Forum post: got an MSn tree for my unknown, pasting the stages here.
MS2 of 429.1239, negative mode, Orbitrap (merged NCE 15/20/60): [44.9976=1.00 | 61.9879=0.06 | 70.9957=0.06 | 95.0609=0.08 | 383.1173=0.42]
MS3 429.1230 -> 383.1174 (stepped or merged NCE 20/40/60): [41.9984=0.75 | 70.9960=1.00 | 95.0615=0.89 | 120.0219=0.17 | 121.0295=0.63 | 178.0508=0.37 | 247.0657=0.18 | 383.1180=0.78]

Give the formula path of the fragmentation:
C20H21N4O5S- -(CH2O2)-> C19H19N4O3S-
Identify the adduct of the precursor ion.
[M+HCOO]-
Which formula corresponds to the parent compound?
C19H20N4O3S
Output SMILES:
COC(=O)c1ccc(C(=O)NCCc2csc(-n3nc(C)cc3C)n2)cc1
